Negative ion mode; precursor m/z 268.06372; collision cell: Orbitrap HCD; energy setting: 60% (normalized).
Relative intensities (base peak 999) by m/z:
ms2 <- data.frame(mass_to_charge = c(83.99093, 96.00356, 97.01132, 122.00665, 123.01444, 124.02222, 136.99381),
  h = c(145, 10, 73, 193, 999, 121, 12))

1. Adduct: [M-H]-
2. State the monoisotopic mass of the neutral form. 269.0722
3. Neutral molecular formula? C12H15NO4S
4. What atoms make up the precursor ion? C12H14NO4S-
5. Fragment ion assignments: 124.02222 C6H6NS-; 123.01444 C6H5NS-; 122.00665 C6H4NS-
6. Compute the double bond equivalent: 6
7. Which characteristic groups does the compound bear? carboxylic acid, carbamate, thiophene
8. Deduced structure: CC(C)(C)OC(=O)N1CCc2sc(C(=O)O)cc21
